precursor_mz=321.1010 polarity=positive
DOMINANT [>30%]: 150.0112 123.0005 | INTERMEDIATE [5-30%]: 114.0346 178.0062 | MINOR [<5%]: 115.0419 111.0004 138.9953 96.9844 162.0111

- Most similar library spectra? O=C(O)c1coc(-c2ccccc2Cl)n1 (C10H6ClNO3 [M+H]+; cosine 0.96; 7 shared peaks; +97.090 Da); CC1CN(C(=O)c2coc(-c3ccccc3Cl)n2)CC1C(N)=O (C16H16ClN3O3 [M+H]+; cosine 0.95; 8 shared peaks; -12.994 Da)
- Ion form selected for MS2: [M+H]+
- Formulas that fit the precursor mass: C9H16F4N4O2S (+2.2 ppm), C16H17ClN2O3 (+3.0 ppm), C10H18F2O9 (+5.7 ppm), C10H18ClN6O2P (+6.2 ppm), C11H14F6N2O2 (-6.9 ppm); 75 CHNOPSFCl formulas within 10 ppm
- Which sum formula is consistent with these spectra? C16H17ClN2O3
- Rings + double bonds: 9
- Compound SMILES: n1c(C(=O)N2CC(C)(OCC)C2)coc1-c1ccccc1Cl
- Which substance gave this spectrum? 2-(2-chlorophenyl)-4-(3-ethoxy-3-methylazetidine-1-carbonyl)-1,3-oxazole
- Which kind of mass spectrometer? Bruker timsTOF Pro 2
- Energy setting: 60 eV
- CCS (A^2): 175.7
